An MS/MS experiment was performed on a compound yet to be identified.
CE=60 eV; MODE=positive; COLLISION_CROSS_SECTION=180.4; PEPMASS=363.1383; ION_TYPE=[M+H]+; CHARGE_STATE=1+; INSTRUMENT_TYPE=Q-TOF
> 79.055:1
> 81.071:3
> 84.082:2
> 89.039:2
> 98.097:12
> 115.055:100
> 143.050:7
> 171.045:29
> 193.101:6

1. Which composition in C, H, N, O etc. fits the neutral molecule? C18H22N2O4S
2. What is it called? N-{[1-(3-hydroxynaphthalene-2-carbonyl)piperidin-2-yl]methyl}methanesulfonamide
3. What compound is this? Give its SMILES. CS(=O)(=O)NCC1CCCCN1C(=O)c1cc2ccccc2cc1O
